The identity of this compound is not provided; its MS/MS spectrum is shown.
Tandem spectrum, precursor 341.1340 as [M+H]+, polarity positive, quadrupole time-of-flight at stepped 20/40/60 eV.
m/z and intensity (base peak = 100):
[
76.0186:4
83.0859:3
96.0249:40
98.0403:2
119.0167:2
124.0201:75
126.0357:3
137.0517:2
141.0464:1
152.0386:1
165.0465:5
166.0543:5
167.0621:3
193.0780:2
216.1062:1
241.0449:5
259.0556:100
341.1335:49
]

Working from [M+H]+: M = 341.1340 - 1.0073 = 340.1267 Da.
Accurate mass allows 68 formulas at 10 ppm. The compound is C16H21FN2O3S (+3.0 ppm, 7 rings plus double bonds).
Identify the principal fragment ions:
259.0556 C10H12FN2O3S+, loss of C6H10
241.0449 C10H10FN2O2S+, loss of C6H12O
165.0465 C8H6FN2O+, loss of C8H16O2S
124.0201 C6H3FNO+, loss of C10H19NO2S
96.0249 C5H3FN+, loss of C11H19NO3S
Annotation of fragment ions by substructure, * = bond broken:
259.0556 *N(C(=O)c1cncc(F)c1)C1CCS(=O)(=O)C1
124.0201 *C(=O)c1cncc(F)c1
96.0249 *c1cncc(F)c1
Output: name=N-cyclohexyl-N-(1,1-dioxo-1lambda6-thiolan-3-yl)-5-fluoropyridine-3-carboxamide; formula=C16H21FN2O3S; smiles=O=C(c1cncc(F)c1)N(C1CCCCC1)C1CCS(=O)(=O)C1
